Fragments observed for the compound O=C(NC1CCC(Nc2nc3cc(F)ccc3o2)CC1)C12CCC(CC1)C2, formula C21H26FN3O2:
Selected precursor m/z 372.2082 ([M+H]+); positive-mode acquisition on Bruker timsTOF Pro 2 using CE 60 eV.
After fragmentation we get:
High, >30%: 95.0863 / 140.1079
Mid, 5-30%: 79.0554 / 81.0712 / 111.0251 / 123.0813 / 153.0464
Low, <5%: 77.0395 / 83.0302 / 93.0711 / 122.0972 / 220.1707
